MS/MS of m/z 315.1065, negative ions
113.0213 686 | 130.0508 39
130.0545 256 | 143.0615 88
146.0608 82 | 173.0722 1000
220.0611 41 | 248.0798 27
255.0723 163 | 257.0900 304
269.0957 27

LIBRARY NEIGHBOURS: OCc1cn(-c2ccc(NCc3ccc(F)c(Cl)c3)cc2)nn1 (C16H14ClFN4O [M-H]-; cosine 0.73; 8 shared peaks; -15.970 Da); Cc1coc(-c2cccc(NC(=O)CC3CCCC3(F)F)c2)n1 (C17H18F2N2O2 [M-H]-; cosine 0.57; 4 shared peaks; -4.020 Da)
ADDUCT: [M-H]-
FORMULA: C16H14F2N4O
PRECURSOR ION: C16H13F2N4O-
FRAGMENTS: 143.0615 C9H7N2-, 113.0213 C6H3F2-
SMILES: OCc1cn(-c2ccc(NCc3ccc(F)c(F)c3)cc2)nn1
INSTRUMENT: Bruker timsTOF Pro 2
COLLISION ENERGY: 20 eV
CCS: 176.8
